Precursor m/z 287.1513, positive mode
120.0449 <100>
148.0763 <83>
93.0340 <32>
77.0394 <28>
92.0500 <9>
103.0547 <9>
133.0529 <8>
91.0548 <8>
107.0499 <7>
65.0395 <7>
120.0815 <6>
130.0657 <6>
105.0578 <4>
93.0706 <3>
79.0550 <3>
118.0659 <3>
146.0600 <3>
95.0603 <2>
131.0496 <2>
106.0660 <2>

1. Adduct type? [M+H]+
2. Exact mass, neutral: 286.1430
3. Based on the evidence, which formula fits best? C15H18N4O2
4. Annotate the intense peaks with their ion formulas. 148.0763 C9H10NO+, 120.0449 C7H6NO+, 93.0340 C6H5O+
5. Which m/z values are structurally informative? 77.0394 = phenyl
6. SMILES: Cc1cc(NC(=O)CN2CCOc3ccccc32)n(C)n1
7. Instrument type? Bruker timsTOF Pro 2
8. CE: 60 eV
9. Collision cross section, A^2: 166.4
